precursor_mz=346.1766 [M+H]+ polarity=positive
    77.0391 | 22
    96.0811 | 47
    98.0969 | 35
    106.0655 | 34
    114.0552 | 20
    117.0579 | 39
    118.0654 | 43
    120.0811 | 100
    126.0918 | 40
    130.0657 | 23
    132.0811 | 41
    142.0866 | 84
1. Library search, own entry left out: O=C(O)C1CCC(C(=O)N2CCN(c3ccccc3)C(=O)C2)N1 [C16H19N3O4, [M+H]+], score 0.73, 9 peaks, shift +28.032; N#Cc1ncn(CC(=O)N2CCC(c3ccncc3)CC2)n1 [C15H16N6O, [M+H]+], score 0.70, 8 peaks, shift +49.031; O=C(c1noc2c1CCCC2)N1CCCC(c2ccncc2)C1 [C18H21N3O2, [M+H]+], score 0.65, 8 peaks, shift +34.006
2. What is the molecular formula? C18H23N3O4
3. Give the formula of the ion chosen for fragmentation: C18H24N3O4+
4. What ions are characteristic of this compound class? 77.0391 = phenyl
5. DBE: 9
6. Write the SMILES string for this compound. O=C(O)CN1CCCCC(N2CCN(c3ccccc3)C(=O)C2)C1=O
7. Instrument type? Bruker timsTOF Pro 2
8. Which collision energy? 60 eV
9. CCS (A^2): 185.3
